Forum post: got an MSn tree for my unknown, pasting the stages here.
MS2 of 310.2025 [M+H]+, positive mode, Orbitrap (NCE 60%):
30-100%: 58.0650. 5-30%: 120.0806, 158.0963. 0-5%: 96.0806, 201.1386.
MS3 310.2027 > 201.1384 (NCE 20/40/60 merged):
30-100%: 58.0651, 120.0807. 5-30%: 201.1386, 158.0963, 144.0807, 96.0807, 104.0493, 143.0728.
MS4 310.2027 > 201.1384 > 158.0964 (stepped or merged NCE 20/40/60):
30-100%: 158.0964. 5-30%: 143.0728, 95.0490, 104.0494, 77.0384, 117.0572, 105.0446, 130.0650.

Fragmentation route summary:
C18H24N5+ -(C5H7N3)-> C13H17N2+ -(C2H5N)-> C11H12N+
Question: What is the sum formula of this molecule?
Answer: C18H23N5
Question: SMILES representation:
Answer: c1ccc(N2CC3CN(Cc4nnc5n4CCC5)CC3C2)cc1
